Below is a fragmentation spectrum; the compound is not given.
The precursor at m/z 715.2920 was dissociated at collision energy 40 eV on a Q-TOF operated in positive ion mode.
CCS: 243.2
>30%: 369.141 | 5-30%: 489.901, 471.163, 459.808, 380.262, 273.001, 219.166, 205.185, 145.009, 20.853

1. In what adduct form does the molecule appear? [2M+Na]+
2. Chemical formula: C16H21F3N2O3
3. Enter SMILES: CN(C)C(=O)N1CCC(O)(Cc2ccc(OC(F)(F)F)cc2)CC1
